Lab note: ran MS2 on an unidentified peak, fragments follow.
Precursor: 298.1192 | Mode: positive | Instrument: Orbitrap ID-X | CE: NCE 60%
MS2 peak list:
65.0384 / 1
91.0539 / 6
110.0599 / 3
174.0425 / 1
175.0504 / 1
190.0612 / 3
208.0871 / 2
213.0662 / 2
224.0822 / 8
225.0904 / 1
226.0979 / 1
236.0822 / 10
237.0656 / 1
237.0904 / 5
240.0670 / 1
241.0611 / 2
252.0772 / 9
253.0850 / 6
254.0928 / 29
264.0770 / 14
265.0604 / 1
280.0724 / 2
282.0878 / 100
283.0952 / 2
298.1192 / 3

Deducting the [M+H]+ adduct from the precursor gives 298.1192 - 1.0073 = 297.1119 Da.
16 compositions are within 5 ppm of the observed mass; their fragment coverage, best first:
C8H17ClFN7O2 +1.0 ppm, 89%
C16H15N3O3 +2.0 ppm, 89%
C8H16F5N3O3 +2.5 ppm, 87%
C8H19N5O5S +4.2 ppm, 85%
Rather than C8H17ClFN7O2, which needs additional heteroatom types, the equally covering C16H15N3O3 is selected (+2.0 ppm, RDBE 11).
Product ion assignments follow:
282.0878 C15H12N3O3+, loss of CH4
264.0770 C15H10N3O2+, loss of CH6O
254.0928 C14H12N3O2+, loss of C2H4O
252.0772 C14H10N3O2+, loss of C2H6O
236.0822 C14H10N3O+, loss of C2H6O2
224.0822 C13H10N3O+, loss of C3H6O2 (methyl acetate or propionic acid)
190.0612 C9H8N3O2+, loss of C7H8O
Q: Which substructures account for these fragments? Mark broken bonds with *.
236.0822 *c1cc2ncnc(Nc3cccc(O)c3)c2cc1*
The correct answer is whi-p180, C16H15N3O3, SMILES N(c1cccc(O)c1)c1ncnc2cc(OC)c(OC)cc12.
